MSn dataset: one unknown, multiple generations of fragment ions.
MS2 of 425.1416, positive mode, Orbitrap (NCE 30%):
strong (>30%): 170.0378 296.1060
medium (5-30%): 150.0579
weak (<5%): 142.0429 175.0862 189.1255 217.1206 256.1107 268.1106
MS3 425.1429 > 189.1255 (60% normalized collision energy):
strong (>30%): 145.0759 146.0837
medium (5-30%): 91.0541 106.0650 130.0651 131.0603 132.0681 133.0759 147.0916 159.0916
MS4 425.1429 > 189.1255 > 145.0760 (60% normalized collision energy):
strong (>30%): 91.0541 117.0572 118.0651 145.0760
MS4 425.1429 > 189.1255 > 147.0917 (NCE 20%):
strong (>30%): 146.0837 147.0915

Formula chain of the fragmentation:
C17H25N6O3S2+ -(C6H10N3O3S2)-> C11H15N3+ -(C2H6N)-> C9H9N2+
C17H25N6O3S2+ -(C6H10N3O3S2)-> C11H15N3+ -(C2H4N)-> C9H11N2+
Ion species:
[M+H]+
What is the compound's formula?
C17H24N6O3S2
What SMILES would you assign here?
Cc1nnc(SCC(=O)Nc2ccccc2N2CCN(S(C)(=O)=O)CC2)n1C
